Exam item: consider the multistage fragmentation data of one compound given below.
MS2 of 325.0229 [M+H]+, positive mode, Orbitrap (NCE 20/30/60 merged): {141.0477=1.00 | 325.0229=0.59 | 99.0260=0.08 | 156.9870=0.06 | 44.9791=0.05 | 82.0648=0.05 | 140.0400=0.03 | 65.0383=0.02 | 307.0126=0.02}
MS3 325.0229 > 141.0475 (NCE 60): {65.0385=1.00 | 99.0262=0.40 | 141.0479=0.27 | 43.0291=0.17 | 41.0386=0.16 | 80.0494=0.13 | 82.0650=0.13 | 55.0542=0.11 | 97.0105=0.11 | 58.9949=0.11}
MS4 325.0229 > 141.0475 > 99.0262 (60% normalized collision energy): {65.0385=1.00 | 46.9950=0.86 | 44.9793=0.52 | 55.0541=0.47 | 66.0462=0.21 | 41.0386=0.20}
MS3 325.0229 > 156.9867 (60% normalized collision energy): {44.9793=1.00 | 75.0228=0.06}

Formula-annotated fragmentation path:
C14H14ClN2OS2+ -(C8H5ClOS)-> C6H9N2S+ -(CH2N2)-> C5H7S+
C14H14ClN2OS2+ -(C7H8N2OS)-> C7H6ClS+
Q: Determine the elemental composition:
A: C14H13ClN2OS2
Q: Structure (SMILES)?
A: c1(Cl)ccc(SCC(=O)Nc2nc3c(s2)CCC3)cc1
